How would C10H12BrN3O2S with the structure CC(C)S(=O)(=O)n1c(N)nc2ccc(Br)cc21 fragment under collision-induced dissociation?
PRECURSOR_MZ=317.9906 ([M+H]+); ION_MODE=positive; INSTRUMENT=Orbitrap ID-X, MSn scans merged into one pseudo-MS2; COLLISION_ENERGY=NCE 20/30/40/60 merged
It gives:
79.0415:7 105.0446:10 106.0525:13 133.0634:75[C7H7N3+] 175.1104:6 211.9818:100[C7H7BrN3+] 254.0288:6 317.9906:11[C10H13BrN3O2S+]
